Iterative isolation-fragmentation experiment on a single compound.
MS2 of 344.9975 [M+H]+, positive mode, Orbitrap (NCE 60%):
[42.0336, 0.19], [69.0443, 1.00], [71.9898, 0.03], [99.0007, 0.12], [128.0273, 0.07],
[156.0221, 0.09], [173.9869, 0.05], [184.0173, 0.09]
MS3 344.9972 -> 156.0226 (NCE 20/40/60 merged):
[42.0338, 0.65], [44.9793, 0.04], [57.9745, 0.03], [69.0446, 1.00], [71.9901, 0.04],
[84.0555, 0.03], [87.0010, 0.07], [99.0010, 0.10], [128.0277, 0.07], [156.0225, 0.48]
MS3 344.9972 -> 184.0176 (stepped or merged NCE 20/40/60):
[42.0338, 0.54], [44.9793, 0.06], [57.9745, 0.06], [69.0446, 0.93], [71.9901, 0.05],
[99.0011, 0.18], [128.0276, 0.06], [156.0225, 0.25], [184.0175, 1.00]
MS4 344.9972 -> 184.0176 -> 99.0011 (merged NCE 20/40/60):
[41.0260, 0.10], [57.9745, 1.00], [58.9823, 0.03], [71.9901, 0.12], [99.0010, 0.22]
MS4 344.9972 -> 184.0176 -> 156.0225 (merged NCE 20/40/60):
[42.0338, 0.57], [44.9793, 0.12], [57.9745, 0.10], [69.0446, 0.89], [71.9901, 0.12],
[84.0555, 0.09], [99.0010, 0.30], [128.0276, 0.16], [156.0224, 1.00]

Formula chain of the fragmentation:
C12H11Cl2N4O2S+ -(C7H5Cl2NO)-> C5H6N3OS+
C12H11Cl2N4O2S+ -(C6H5Cl2N)-> C6H6N3O2S+ -(CO)-> C5H6N3OS+
1. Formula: C12H10Cl2N4O2S
2. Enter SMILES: Cc1n[nH]c(SCC(=O)Nc2c(Cl)cccc2Cl)nc1=O
